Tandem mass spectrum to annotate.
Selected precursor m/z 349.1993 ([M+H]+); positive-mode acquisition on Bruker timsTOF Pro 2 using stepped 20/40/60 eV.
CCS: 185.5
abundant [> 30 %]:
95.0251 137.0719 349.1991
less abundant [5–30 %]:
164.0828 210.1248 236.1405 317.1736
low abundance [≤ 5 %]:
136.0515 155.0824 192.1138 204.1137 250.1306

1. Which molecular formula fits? C16H24N6O3
2. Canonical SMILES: CCn1c(C2CC(OC)CN2C(=O)c2cn(C(C)C)cn2)n[nH]c1=O
